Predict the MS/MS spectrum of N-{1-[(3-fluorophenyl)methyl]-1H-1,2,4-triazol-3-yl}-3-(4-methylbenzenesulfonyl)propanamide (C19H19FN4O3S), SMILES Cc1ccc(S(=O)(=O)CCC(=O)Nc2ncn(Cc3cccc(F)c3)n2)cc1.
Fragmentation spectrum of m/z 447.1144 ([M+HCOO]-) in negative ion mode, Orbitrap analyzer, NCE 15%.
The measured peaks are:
401.109 100 C19H18FN4O3S-
155.017 14 C7H7O2S-
44.998 10
